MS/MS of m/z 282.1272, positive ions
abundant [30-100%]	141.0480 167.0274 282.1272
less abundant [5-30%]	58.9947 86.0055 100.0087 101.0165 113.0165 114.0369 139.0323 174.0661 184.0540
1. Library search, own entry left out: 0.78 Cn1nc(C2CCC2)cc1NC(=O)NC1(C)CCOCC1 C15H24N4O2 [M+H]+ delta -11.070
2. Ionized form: [M+H]+
3. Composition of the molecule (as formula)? C13H19N3O2S
4. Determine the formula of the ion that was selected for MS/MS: C13H20N3O2S+
5. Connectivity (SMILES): CC(NC(=O)c1cnc(NC2CC2)s1)C1CCOC1
6. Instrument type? Orbitrap ID-X
7. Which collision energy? stepped or merged NCE 20/30/60
